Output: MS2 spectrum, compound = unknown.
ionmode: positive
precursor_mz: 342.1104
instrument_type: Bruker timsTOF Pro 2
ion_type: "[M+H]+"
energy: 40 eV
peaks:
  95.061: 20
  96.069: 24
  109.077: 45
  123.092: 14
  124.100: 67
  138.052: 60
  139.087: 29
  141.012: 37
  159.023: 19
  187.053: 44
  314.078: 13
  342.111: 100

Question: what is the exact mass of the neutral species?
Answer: 341.1021
Question: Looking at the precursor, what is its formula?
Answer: C12H19F3N3O3S+
Question: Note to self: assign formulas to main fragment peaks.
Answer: 314.078 C10H15F3N3O3S+; 187.053 C7H11N2O2S+; 141.012 C5H5N2OS+; 138.052 C5H7F3N+; 124.100 C7H12N2+; 96.069 C5H8N2+
Question: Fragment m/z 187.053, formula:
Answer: C7H11N2O2S+
Question: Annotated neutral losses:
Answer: C2H4 (ethylene) to 314.078
Question: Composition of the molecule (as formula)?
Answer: C12H18F3N3O3S
Question: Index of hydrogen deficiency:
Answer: 4
Question: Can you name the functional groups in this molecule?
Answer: alcohol, sulfonamide, pyrrolidine, pyrazole, trifluoromethyl
Question: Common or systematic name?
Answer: 1-[(1-ethyl-3,5-dimethyl-1H-pyrazol-4-yl)sulfonyl]-3-(trifluoromethyl)pyrrolidin-3-ol
Question: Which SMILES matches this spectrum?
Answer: CCn1nc(C)c(S(=O)(=O)N2CCC(O)(C(F)(F)F)C2)c1C
